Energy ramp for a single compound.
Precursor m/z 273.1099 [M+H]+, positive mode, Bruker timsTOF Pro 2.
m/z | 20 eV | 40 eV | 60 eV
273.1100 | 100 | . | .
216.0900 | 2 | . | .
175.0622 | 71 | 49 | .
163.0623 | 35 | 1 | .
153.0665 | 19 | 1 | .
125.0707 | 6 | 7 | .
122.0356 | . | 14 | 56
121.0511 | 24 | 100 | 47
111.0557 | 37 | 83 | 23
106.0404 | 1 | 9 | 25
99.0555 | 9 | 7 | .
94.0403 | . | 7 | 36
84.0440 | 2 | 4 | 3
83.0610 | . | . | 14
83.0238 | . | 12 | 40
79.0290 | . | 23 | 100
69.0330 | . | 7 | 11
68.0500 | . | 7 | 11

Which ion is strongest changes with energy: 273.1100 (C12H13N6O2+) at the low end, 79.0290 (C4H3N2+) at the high end.
{"fragments": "175.0622 C8H7N4O+; 163.0623 C7H7N4O+; 121.0511 C5H5N4+; 111.0557 C5H7N2O+; 83.0610 C4H7N2+; 83.0238 C3H3N2O+; 79.0290 C4H3N2+", "formula": "C12H12N6O2", "smiles": "Cc1noc(CCCc2nc(-c3cnccn3)no2)n1", "name": "2-{5-[3-(3-methyl-1,2,4-oxadiazol-5-yl)propyl]-1,2,4-oxadiazol-3-yl}pyrazine"}
